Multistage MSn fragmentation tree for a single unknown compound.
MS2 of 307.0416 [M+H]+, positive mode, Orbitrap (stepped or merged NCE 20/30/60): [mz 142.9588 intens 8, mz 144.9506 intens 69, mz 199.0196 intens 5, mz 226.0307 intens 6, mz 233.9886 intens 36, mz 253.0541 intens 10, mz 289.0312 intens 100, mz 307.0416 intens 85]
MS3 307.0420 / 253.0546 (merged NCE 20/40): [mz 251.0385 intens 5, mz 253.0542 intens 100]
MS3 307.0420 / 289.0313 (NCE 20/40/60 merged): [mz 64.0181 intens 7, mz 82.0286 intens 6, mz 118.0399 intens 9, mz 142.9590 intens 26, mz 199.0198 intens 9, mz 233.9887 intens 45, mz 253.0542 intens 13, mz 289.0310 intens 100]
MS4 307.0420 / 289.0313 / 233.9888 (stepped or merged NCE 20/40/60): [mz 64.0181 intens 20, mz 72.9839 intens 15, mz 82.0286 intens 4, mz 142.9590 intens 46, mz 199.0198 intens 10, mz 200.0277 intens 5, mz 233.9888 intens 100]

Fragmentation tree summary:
C13H12ClN4OS+, minus ClH3O gives C13H9N4S+
C13H12ClN4OS+, minus H2O gives C13H10ClN4S+, minus C3H5N gives C10H5ClN3S+
1. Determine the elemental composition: C13H11ClN4OS
2. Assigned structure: CCc1nc2c(NC(=O)c3ccc(Cl)s3)cccn2n1
3. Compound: 5-CHLORO-N-{2-ETHYL-[1,2,4]TRIAZOLO[1,5-A]PYRIDIN-8-YL}THIOPHENE-2-CARBOXAMIDE
